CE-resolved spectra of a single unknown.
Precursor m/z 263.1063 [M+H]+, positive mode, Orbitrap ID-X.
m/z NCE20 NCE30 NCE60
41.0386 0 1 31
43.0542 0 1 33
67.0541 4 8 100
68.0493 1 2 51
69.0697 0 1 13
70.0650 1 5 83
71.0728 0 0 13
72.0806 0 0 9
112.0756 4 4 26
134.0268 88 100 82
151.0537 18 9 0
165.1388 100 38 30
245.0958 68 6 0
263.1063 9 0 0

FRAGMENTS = 245.0958 C10H17N2O3S+, 151.0537 C4H11N2O2S+, 134.0268 C4H8NO2S+, 112.0756 C6H10NO+, 71.0728 C4H9N+, 70.0650 C4H8N+, 69.0697 C5H9+, 68.0493 C4H6N+
FORMULA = C10H18N2O4S
SMILES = O=C(O)C1CCC(NS(=O)(=O)N2CCCC2)C1
